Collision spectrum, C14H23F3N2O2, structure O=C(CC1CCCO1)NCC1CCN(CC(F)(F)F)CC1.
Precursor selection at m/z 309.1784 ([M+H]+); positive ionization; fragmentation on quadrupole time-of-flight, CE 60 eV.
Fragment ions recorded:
#mass;rel. int.;Annotation
180.100;100;C8H13F3N+
126.053;40;C4H7F3N+
112.038;25;C3H5F3N+
110.022;23;C3H3F3N+
71.050;23;C4H7O+
138.053;17;C5H7F3N+
152.069;17;C6H9F3N+
92.031;9;C3H4F2N+
Collision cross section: 168.0
